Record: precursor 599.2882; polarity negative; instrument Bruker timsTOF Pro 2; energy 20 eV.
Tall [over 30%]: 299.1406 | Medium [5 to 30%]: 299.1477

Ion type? [2M-H]-. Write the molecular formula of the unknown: C17H20N2O3.
